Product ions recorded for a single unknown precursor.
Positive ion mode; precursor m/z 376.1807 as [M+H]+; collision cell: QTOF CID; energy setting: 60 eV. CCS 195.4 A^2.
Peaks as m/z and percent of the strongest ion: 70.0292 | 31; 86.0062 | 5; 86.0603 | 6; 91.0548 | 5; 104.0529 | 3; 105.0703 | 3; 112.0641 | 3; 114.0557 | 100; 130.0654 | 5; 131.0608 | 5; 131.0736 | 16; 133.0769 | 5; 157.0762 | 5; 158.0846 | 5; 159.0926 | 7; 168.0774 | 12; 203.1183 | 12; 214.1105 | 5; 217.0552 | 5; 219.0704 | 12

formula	C18H25N5O2S
smiles	CCCNC(=O)CSc1nnc(N2CCOCC2)n1-c1ccc(C)cc1
